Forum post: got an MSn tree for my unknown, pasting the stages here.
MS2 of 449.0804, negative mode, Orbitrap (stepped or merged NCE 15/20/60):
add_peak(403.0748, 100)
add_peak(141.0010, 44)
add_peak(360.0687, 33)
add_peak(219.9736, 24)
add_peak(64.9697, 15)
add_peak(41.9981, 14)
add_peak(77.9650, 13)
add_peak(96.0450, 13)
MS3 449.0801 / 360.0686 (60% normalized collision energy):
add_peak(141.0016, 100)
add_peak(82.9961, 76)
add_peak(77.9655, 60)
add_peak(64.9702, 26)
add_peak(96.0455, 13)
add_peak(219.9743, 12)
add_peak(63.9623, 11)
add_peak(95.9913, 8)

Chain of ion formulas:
C15H21N4O8S2-, minus C2H3NO3 gives C13H18N3O5S2-
Adduct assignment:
[M+HCOO]-
Elemental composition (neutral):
C14H20N4O6S2
Structure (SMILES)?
COC(=O)c1csc(S(=O)(=O)N2CCN(C(C)C(=O)NC(N)=O)CC2)c1
